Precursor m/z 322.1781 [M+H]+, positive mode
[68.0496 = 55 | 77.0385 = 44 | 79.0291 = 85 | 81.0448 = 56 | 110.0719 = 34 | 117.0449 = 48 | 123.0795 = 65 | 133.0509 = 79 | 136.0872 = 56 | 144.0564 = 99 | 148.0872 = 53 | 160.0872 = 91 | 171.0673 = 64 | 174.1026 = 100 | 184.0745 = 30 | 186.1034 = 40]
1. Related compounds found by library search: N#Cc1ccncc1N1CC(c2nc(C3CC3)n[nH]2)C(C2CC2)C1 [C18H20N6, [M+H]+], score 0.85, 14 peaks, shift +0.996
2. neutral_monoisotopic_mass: 321.1702
3. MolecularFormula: C17H19N7
4. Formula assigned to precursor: C17H20N7+
5. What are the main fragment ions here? 174.1026 C10H12N3+; 160.0872 C9H10N3+; 144.0564 C8H6N3+; 133.0509 C6H5N4+; 79.0291 C4H3N2+
6. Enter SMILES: N#Cc1nccnc1N1CC(c2nc(C3CC3)n[nH]2)C(C2CC2)C1
7. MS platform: Bruker timsTOF Pro 2
8. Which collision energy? 60 eV
9. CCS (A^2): 176.4
